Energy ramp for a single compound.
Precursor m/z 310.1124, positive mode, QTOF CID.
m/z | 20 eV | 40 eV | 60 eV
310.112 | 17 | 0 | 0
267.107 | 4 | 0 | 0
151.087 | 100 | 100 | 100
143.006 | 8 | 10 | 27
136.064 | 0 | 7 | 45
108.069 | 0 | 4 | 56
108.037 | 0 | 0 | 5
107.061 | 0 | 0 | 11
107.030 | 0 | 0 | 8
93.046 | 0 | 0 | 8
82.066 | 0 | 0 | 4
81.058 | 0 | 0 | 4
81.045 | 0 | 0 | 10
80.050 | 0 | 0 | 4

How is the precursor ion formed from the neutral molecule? [M+H]+
Give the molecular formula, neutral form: C15H17ClFN3O
SMILES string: c1(Cl)cccc(F)c1CNC(=O)c1cc(C(C)C)n(C)n1
